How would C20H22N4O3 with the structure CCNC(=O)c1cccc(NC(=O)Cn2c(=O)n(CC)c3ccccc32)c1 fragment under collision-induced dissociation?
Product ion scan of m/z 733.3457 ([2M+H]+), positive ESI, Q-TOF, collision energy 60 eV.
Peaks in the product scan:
**+++ (>30%)** 175.0871 [C10H11N2O+] / 322.1191 [C18H16N3O3+]
**++ (5-30%)** 173.0715 [C10H9N2O+] / 201.0667 [C11H9N2O2+] / 203.0819 [C11H11N2O2+]
